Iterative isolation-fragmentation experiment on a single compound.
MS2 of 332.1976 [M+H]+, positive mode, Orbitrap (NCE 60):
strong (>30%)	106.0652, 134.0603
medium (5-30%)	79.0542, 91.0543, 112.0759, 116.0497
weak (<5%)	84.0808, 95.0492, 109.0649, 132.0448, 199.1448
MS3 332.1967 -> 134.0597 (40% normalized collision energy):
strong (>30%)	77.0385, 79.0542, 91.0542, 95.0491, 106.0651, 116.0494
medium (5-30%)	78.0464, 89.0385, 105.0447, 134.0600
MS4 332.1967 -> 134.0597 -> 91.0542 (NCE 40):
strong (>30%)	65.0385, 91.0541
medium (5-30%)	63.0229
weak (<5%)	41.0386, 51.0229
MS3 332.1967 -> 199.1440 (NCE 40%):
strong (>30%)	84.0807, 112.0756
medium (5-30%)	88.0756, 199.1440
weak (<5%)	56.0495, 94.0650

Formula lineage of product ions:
C18H26N3O3+ -(C10H18N2O2)-> C8H8NO+ -(CHNO)-> C7H7+
C18H26N3O3+ -(C8H7NO)-> C10H19N2O2+
Based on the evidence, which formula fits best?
C18H25N3O3
What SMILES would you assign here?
CNc1ccccc1C(=O)N1CCC(C(=O)N2CCOCC2)CC1
